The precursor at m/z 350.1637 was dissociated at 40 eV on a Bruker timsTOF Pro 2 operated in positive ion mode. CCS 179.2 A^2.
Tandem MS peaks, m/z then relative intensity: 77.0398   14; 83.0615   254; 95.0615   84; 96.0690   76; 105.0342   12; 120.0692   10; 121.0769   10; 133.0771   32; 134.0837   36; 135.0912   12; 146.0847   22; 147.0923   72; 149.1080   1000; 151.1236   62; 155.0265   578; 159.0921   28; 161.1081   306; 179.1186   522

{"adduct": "[M+H]+", "neutral_mass": "349.1557", "fragments": "179.1186 C10H15N2O+, 161.1081 C10H13N2+, 155.0265 C8H8ClO+, 149.1080 C9H13N2+, 147.0923 C9H11N2+, 96.0690 C5H8N2+, 95.0615 C5H7N2+, 83.0615 C4H7N2+", "formula": "C18H24ClN3O2", "smiles": "COc1ccc(CNC(c2nccn2C)C2CCOCC2)cc1Cl"}
